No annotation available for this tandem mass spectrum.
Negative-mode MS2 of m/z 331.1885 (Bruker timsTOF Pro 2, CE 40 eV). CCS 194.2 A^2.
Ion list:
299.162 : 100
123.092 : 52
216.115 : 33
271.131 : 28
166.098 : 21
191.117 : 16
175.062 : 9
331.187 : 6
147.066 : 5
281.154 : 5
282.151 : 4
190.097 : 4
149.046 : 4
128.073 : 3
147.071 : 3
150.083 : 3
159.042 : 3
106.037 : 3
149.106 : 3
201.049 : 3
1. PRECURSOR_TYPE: [M-H]-
2. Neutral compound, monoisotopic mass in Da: 332.1961
3. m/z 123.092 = C7H11N2-
4. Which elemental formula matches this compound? C16H24N6O2
5. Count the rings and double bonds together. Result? 8
6. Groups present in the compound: amide; methoxy; pyrrolidine; pyrazole
7. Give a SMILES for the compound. COC1CC(c2nncn2C)N(C(=O)c2cc(C(C)(C)C)n[nH]2)C1
